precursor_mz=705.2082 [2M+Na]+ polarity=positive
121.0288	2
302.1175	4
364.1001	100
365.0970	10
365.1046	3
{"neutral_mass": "341.1106", "formula": "C16H18ClF2N3O", "fragments": "364.1001 C16H18ClF2N3NaO+", "instrument": "Bruker timsTOF Pro 2", "collision_energy": "60 eV", "ccs": "262.3"}
